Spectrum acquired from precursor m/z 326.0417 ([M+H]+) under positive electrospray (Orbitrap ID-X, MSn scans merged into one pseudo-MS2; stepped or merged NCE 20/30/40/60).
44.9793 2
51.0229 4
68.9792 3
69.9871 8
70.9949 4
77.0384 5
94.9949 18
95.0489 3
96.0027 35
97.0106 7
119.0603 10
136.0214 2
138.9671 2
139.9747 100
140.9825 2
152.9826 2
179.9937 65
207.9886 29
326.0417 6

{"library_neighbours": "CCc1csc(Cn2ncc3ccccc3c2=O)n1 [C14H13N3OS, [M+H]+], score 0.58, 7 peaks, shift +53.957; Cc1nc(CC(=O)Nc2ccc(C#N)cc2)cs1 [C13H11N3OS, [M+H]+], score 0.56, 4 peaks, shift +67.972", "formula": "C16H11N3OS2", "diagnostic_ions": "77.0384 = phenyl", "rdbe": "13", "smiles": "c1ccc(-c2noc(Cc3nc(-c4cccs4)cs3)n2)cc1"}
